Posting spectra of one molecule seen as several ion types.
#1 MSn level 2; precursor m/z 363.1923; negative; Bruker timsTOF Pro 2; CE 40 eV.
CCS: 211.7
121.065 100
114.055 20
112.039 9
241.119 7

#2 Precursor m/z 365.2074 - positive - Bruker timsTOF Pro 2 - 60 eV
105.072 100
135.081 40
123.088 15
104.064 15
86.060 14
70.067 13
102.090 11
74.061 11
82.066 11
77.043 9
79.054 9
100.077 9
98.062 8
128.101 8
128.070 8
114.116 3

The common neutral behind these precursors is 364.1996 from 363.1923 as [M-H]-; 364.2001 from 365.2074 as [M+H]+.
Proposed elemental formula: C19H28N2O5
Write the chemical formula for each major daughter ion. from the [M+H]+ precursor, 135.081 C9H11O+; 105.072 C8H9+; 104.064 C8H8+; 86.060 C4H8NO+; 70.067 C4H8N+
Name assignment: 2-[({4-[3-(2,4-dimethylphenoxy)propanoyl]morpholin-2-yl}methyl)(methyl)amino]acetic acid
Deduced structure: Cc1ccc(OCCC(=O)N2CCOC(CN(C)CC(=O)O)C2)c(C)c1
